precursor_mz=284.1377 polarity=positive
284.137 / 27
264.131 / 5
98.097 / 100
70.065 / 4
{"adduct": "[M+H]+", "candidate_formulas": "C14H16F3N3 (+2.8 ppm), C11H18ClN7 (-2.8 ppm), C10H23Cl2N5 (-9.3 ppm); 21 CHNOPSFCl formulas within 10 ppm", "formula": "C14H16F3N3", "precursor_ion": "C14H17F3N3+", "smiles": "CN1CCC(Nc2cc(C#N)ccc2C(F)(F)F)CC1", "instrument": "Bruker timsTOF Pro 2", "collision_energy": "20 eV", "ccs": "162.8"}
